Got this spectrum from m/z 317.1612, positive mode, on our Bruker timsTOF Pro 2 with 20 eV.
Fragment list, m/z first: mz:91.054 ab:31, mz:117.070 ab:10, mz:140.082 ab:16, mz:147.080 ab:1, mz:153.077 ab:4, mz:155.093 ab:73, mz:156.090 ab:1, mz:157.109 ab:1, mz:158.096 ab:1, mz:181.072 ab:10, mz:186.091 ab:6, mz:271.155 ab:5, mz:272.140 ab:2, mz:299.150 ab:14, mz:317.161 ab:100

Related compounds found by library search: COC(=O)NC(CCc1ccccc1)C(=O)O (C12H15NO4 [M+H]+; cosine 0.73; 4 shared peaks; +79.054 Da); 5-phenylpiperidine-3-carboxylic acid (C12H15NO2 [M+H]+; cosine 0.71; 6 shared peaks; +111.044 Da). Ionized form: [M+H]+. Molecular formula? C16H20N4O3. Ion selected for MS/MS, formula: C16H21N4O3+. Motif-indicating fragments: 91.054 = benzyl/tropylium. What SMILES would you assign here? Cn1nc2n(c1=O)CCN(C(=O)C(O)CCc1ccccc1)C2.
